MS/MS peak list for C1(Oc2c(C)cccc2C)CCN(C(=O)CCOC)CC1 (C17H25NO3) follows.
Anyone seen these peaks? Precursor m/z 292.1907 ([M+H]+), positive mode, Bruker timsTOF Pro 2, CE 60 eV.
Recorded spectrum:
BIG PEAKS: [84.081 [C5H10N+],105.070 [C8H9+],108.056 [C7H8O+],138.092 [C8H12NO+],68.050 [C4H6N+]]
MID-SIZE PEAKS: [82.065 [C5H8N+],77.038 [C6H5+]]
CCS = 172.8
